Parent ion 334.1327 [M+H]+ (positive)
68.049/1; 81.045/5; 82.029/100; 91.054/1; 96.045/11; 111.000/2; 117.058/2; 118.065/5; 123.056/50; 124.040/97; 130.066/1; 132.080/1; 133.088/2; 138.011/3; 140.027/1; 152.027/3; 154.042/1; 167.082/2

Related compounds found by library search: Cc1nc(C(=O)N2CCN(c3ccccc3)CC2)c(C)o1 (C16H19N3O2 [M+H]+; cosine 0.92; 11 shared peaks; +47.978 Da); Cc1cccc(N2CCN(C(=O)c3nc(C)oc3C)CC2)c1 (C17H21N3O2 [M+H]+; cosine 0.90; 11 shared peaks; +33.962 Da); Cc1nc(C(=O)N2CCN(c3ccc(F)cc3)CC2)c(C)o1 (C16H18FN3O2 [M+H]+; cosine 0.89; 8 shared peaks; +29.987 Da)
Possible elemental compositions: C17H20ClN3O2 (+3.1 ppm), C16H20N3O3P (+3.6 ppm), C12H21Cl2N7 (+5.6 ppm), C10H25ClFN5S2 (+9.1 ppm); 57 CHNOPSFCl formulas within 10 ppm
State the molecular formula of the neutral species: C17H20ClN3O2
Groups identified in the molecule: amide; aniline nitrogen; benzene ring; piperazine; aryl chloride
What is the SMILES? Cc1nc(C(=O)N2CCN(c3cccc(Cl)c3)CC2C)c(C)o1
Instrument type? Bruker timsTOF Pro 2
Energy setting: 60 eV
CCS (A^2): 181.0
